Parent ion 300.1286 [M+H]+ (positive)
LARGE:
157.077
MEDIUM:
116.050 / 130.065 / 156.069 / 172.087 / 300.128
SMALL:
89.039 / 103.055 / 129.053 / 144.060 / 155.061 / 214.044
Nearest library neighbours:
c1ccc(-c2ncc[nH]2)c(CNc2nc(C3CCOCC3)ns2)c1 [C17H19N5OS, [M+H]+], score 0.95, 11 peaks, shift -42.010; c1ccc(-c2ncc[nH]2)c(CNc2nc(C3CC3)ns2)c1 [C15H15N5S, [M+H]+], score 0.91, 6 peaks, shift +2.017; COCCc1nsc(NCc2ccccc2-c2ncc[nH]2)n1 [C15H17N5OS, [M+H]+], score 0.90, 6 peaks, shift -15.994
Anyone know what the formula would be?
C15H17N5S
Peak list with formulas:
172.087 C10H10N3+; 157.077 C10H9N2+; 156.069 C10H8N2+
Top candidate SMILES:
CC(C)c1nsc(NCc2ccccc2-c2ncc[nH]2)n1
Instrument:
Bruker timsTOF Pro 2
Collision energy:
20/40/60 eV combined
Collision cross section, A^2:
168.0
